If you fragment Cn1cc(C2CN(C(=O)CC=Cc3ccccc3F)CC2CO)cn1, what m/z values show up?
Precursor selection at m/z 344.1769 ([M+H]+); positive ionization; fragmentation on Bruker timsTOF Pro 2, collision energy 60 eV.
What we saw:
intense, over 30%: 145.046 [C10H6F+]; 135.061 [C9H8F+]; 133.046 [C9H6F+]; 115.055; 109.046 [C7H6F+]; 95.061
moderate, 5 to 30%: 153.103; 147.092; 135.092; 133.076 [C8H9N2+]; 132.069; 131.061; 125.040; 121.077; 106.066; 105.046; 94.066; 83.061 [C4H7N2+]; 80.050 [C5H6N+]; 77.040
Ion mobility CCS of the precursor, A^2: 190.2
